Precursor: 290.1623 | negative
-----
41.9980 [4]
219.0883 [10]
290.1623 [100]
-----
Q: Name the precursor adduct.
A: [M-H]-
Q: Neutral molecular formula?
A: C14H21N5O2
Q: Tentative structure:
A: CN(C)C(=O)c1cc(NC(=O)N2CC(N(C)C)C2)ccn1
Q: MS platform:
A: Orbitrap ID-X
Q: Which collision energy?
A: 20% (normalized)
